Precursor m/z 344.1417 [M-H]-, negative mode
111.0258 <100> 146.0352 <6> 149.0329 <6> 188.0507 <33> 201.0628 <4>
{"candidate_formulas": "C18H20FN3O3 (+0.3 ppm), C14H19N9S (+1.6 ppm), C13H23F4N3OS (-2.4 ppm), C12H25ClFN3O5 (+6.7 ppm), C26H19N (-8.0 ppm); 58 CHNOPSFCl formulas within 10 ppm", "formula": "C18H20FN3O3", "fragments": "146.0352 C7H4N3O-; 111.0258 C6H4FO-", "smiles": "c1cc(CNC(=O)NCC2CCOC2)cnc1Oc1ccc(F)cc1", "instrument": "Bruker timsTOF Pro 2", "collision_energy": "40 eV", "ccs": "192.3"}
